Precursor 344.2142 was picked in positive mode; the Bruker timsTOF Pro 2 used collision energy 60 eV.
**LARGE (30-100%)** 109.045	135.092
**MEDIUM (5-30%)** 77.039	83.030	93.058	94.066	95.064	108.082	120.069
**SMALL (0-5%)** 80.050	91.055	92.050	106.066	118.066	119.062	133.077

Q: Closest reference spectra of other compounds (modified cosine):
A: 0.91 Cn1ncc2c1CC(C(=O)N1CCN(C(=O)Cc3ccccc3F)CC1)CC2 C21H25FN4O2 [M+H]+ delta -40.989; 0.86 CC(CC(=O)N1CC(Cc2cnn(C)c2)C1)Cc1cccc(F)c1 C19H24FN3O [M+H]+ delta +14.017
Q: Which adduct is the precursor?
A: [M+H]+
Q: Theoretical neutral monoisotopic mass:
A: 343.2060
Q: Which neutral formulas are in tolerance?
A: C17H27F2N3O2 (-0.6 ppm), C20H26FN3O (+2.7 ppm), C12H30FN5O3S (+4.6 ppm), C17H30FN3OS (-7.1 ppm); 25 CHNOPSFCl formulas within 10 ppm
Q: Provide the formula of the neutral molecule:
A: C20H26FN3O
Q: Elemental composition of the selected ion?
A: C20H27FN3O+
Q: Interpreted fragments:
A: 133.077 C8H9N2+, 120.069 C7H8N2+, 109.045 C7H6F+
Q: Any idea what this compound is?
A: N-tert-butyl-N-[(3-fluorophenyl)methyl]-1-methyl-4,5,6,7-tetrahydro-1H-indazole-6-carboxamide
Q: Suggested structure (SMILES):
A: Cn1ncc2c1CC(C(=O)N(Cc1cccc(F)c1)C(C)(C)C)CC2
